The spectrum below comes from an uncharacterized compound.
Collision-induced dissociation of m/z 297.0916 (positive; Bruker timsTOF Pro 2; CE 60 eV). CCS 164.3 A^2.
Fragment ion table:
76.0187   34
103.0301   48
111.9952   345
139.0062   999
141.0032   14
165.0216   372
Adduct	[M+H]+
Neutral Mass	296.0840
Precursor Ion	C13H15ClFN4O+
Fragments	165.0216 C8H6ClN2+
Formula	C13H14ClFN4O
Rdbe	8
Groups	amide; tertiary amine; pyridine; pyrrolidine; imidazole; aryl chloride
Smiles	NC(=O)C1CC(F)CN1Cc1cn2cc(Cl)ccc2n1
